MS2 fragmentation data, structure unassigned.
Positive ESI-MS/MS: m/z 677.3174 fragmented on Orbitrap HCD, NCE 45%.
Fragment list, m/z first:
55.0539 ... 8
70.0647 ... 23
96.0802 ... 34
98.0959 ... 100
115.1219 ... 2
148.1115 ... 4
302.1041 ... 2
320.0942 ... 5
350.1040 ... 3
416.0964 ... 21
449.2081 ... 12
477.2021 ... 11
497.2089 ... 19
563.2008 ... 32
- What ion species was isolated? [M+H]+
- Formula: C35H39F3N8O3
- Proposed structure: CCc1cccc(CC)c1NC(=O)c1nn(C)c2c1CCc1cnc(Nc3ccc(C(=O)NC4CCN(C)CC4)cc3OC(F)(F)F)nc1-2
- Annotated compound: NMS-P715
